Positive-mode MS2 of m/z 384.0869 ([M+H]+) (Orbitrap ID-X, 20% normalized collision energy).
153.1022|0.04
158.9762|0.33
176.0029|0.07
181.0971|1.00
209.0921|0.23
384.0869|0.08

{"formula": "C17H19Cl2N3O3", "fragments": "209.0921 C10H13N2O3+; 181.0971 C9H13N2O2+; 176.0029 C7H8Cl2N+; 158.9762 C7H5Cl2+; 153.1022 C8H13N2O+", "smiles": "CC(C(=O)NCc1ccc(Cl)cc1Cl)N1C(=O)NC2(CCCC2)C1=O"}
